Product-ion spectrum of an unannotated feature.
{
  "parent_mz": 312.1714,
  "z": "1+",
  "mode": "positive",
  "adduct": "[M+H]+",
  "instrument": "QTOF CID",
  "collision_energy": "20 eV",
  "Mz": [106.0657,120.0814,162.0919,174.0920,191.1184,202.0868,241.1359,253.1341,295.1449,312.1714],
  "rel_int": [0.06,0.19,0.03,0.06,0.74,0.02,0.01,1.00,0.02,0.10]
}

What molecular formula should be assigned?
C18H21N3O2
Any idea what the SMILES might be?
Cc1cccc(N(CCC(N)=O)CC(=O)Nc2ccccc2)c1
